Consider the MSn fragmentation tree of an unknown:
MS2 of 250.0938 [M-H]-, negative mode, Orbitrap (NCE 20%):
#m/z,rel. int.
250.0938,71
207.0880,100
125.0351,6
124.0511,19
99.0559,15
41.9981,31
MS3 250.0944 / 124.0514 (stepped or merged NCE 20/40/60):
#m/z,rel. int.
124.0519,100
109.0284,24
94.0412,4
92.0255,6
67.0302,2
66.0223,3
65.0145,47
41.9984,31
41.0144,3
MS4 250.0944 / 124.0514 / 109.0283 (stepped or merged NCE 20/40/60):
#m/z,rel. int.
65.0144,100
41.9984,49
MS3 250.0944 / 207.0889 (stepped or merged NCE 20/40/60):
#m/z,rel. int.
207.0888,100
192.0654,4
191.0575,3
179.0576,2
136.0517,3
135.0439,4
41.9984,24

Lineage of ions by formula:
C10H12N5O3-, minus C5H6N2O2 gives C5H6N3O-, minus CH3 gives C4H3N3O-
C10H12N5O3-, minus CHNO gives C9H11N4O2-
Formula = C10H13N5O3
Smiles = COc1nccc(NC(=O)N2CCNC(=O)C2)n1
